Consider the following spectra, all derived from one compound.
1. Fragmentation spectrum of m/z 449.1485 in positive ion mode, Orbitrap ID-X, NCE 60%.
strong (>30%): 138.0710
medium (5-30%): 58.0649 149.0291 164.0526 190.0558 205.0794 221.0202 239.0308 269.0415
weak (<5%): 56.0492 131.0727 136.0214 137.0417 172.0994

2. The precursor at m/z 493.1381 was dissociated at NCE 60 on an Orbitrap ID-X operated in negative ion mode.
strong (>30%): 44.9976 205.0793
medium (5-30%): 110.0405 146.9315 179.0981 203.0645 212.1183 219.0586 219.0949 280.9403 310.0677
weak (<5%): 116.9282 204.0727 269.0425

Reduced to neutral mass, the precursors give 448.1412 from 449.1485 as [M+H]+, 448.1399 from 493.1381 as [M+HCOO]-.
FORMULA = C21H25FN4O2S2
FRAGMENTS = from the [M+HCOO]- precursor, 269.0425 C11H13N2O2S2-, 204.0727 C11H12N2S-, 110.0405 C6H5FN-
SMILES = Cc1[nH]nc(-c2c(C)sc(C)c2S(=O)(=O)N2CCN(c3ccccc3F)CC2)c1C
NAME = 1-{[4-(3,4-DIMETHYL-1H-PYRAZOL-5-YL)-2,5-DIMETHYLTHIOPHEN-3-YL]SULFONYL}-4-(2-FLUOROPHENYL)PIPERAZINE
